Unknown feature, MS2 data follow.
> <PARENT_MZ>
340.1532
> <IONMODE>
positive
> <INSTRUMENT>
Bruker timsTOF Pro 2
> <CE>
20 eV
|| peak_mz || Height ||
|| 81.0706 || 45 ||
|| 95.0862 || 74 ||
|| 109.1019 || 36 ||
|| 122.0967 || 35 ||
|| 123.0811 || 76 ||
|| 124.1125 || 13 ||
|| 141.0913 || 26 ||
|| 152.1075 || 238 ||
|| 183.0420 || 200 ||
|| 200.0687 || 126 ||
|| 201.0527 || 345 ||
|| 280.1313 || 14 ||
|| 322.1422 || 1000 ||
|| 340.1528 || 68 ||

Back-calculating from [M+H]+, 340.1532 - 1.0073 yields a neutral mass of 339.1459 Da.
Formula: C18H20F3NO2, +3.9 ppm, RDBE 8 (one of 44 candidates at 10 ppm).
Key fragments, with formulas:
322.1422 C18H19F3NO+, loss of water (H2O)
200.0687 C10H9F3N+, loss of C8H12O2
183.0420 C10H6F3+, loss of C8H15NO2
152.1075 C9H14NO+, loss of C9H7F3O
122.0967 C8H12N+, loss of C10H9F3O2
109.1019 C8H13+, loss of C10H8F3NO2
95.0862 C7H11+, loss of C11H10F3NO2
81.0706 C6H9+, loss of C12H12F3NO2
Result: 2-[(1R,2S)-2-hydroxycyclohexyl]-N-{3-[4-(trifluoromethyl)phenyl]prop-2-yn-1-yl}acetamide | C18H20F3NO2 | FC(F)(F)c1ccc(C#CCNC(=O)CC2CCCCC2O)cc1
